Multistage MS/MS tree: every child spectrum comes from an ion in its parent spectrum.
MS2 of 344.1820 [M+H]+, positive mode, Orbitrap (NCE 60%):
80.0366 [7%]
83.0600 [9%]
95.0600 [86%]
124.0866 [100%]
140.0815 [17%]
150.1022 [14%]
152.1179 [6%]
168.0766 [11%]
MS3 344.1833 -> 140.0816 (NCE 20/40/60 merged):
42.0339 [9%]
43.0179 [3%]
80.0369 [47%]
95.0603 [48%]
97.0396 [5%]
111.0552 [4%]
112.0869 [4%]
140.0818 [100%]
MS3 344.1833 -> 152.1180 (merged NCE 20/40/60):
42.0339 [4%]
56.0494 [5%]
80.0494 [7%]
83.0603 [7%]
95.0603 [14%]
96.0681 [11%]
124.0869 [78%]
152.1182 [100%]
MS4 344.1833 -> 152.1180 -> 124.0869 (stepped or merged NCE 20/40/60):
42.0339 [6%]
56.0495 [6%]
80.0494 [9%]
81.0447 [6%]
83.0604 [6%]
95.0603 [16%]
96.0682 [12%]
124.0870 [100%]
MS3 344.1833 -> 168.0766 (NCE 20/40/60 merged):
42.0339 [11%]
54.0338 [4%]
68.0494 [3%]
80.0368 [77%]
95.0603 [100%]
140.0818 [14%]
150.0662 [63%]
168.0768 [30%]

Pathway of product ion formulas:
C16H22N7O2+ -(C10H12N4O)-> C6H10N3O+
C16H22N7O2+ -(C8H8N4O2)-> C8H14N3+ -(C2H4)-> C6H10N3+
Question: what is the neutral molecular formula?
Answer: C16H21N7O2
Question: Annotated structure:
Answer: Cc1cc(N2CCC(NC(=O)c3cnc(N(C)C)cn3)C2=O)n(C)n1
